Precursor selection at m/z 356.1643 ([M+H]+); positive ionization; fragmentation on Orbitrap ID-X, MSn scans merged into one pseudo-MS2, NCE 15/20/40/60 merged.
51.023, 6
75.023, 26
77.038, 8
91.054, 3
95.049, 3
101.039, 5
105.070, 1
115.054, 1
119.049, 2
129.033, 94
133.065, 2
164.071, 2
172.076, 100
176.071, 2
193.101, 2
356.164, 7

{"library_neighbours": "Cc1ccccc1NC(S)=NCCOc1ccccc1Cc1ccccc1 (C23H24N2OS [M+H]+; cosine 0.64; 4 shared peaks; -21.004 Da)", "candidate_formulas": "C24H21NO2 (-0.6 ppm), C9H22F5N7S (-2.1 ppm), C11H20F3N7O3 (-2.7 ppm), C13H23F6NO3 (-3.3 ppm), C11H26ClN7O2S (+3.7 ppm); 30 CHNOPSFCl formulas within 5 ppm", "formula": "C24H21NO2", "smiles": "O=C(C#Cc1ccccc1)NCCOc1ccccc1Cc1ccccc1"}
